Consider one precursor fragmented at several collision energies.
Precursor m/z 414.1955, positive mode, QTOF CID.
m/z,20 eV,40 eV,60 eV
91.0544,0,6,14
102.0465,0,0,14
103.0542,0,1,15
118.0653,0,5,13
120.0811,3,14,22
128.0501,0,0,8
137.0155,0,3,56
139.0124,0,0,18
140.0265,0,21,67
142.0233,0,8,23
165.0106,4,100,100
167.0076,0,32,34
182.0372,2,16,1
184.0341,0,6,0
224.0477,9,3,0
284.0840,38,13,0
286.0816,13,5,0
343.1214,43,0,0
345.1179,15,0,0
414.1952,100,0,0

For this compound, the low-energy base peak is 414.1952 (C23H29ClN3O2+) and the high-energy base peak is 165.0106 (C9H6ClO+).
ADDUCT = [M+H]+
FRAGMENTS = 343.1214 C19H20ClN2O2+; 284.0840 C17H15ClNO+; 182.0372 C9H9ClNO+; 165.0106 C9H6ClO+; 140.0265 C7H7ClN+; 137.0155 C8H6Cl+; 120.0811 C8H10N+; 118.0653 C8H8N+
FORMULA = C23H28ClN3O2
SMILES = CC(=O)NC(CC(=O)NCC(c1ccccc1)N1CCCC1)c1ccc(Cl)cc1
